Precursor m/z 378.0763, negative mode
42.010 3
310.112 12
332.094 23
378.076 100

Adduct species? [M-H]-. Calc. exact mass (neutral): 379.0836. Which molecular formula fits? C19H14ClN5O2. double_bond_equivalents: 15. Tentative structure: c1c(NC(=O)c2cnc3n[nH]c(C)c3c2)ccc(Oc2ccncc2)c1Cl. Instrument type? Orbitrap ID-X. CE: 20% (normalized).
